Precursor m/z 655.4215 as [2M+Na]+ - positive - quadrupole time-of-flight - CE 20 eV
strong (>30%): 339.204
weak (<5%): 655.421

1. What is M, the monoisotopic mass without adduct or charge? 316.2151
2. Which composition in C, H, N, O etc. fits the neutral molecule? C19H28N2O2
3. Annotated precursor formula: C38H56N4NaO4+
